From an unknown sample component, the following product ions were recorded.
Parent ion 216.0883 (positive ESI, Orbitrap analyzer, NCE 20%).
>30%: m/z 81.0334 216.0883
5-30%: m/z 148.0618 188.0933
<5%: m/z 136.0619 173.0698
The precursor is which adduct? [M+H]+. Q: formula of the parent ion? C10H10N5O+. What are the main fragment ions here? 188.0933 C9H10N5+, 148.0618 C6H6N5+, 81.0334 C5H5O+. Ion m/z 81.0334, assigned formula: C5H5O+. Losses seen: CO (carbon monoxide) to 188.0933. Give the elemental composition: C10H9N5O. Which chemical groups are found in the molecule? furan, imidazole, pyrimidine. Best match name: kinetin. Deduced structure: c1coc(CNc2ncnc3nc[nH]c23)c1. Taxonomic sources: Oryza sativa, Cocos nucifera.
